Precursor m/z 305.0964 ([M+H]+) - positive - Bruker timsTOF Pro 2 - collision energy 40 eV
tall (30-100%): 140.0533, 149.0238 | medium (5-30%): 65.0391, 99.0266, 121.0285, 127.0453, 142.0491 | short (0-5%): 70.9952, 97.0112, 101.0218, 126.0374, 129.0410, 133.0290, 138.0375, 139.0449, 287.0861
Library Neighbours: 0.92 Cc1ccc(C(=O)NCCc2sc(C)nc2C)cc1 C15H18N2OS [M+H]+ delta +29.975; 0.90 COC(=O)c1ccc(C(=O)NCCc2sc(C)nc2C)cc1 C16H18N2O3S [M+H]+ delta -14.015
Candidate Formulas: C12H17FN2O4S (-0.6 ppm), C10H19F2O6P (+1.3 ppm), C15H16N2O3S (+3.2 ppm), C10H20ClF2N2O2P (-9.1 ppm); 60 CHNOPSFCl formulas within 10 ppm
Formula: C15H16N2O3S
Fragments: 149.0238 C8H5O3+; 140.0533 C7H10NS+; 139.0449 C7H9NS+; 127.0453 C6H9NS+; 121.0285 C7H5O2+
Smiles: c1cc(C(=O)O)cc(C(=O)NCCc2sc(C)nc2C)c1
